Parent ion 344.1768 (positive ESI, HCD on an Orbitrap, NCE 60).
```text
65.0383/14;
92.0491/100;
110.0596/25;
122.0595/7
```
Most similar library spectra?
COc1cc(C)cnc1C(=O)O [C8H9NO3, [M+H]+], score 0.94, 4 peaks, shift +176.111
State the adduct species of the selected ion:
[M+H]+
Candidate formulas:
C19H22FN3O2 (-0.2 ppm), C21H26ClNO (-2.2 ppm), C22H21N3O (+3.1 ppm), C14H31ClNO4P (+4.7 ppm); 23 CHNOPSFCl formulas within 5 ppm
State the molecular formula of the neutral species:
C19H22FN3O2
Fragmentation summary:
122.0595 C7H8NO+, 110.0596 C6H8NO+, 92.0491 C6H6N+, 65.0383 C5H5+
Inferred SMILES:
COc1cc(C)cnc1C(=O)N1CCN(c2cccc(F)c2)CC1C
